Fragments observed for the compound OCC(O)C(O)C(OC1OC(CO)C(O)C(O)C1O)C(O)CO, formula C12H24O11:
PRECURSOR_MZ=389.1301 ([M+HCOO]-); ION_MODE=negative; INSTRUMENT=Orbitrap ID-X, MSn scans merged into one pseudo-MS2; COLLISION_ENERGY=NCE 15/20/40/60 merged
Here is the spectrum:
mz=59.013; i=498 / mz=71.013; i=180
mz=85.029; i=42 / mz=89.024; i=104
mz=101.024; i=57 / mz=113.024; i=35
mz=119.035; i=53 / mz=143.035; i=30
mz=161.045; i=39 / mz=179.056; i=183
mz=343.123; i=999
